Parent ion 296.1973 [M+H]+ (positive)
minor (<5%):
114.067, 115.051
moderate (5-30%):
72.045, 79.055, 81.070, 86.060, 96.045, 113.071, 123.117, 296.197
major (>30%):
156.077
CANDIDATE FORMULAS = C8H25N9OS (-0.9 ppm), C15H25N3O3 (+1.5 ppm), C15H28ClF2N (+7.4 ppm); 14 CHNOPSFCl formulas within 10 ppm
FORMULA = C15H25N3O3
SMILES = Cc1noc(C)c1NC(=O)NC(C)(CO)C1CCCCC1
NAME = 1-(2-cyclohexyl-1-hydroxypropan-2-yl)-3-(3,5-dimethyl-1,2-oxazol-4-yl)urea
INSTRUMENT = Bruker timsTOF Pro 2
COLLISION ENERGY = stepped 20/40/60 eV
CCS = 169.0
